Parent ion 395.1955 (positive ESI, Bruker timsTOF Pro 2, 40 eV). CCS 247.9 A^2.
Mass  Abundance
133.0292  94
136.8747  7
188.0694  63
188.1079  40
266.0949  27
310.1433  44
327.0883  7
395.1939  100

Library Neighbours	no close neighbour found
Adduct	[M+H]+
Neutral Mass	394.1893
Formula	C23H26N2O4
Fragments	310.1433 C19H20NO3+; 188.1079 C12H14NO+; 188.0694 C11H10NO2+; 133.0292 C8H5O2+
Smiles	COc1cc2c(cc1OC)CCN(C(=O)c1cccc(C(=O)NC3CC3)c1)CC2
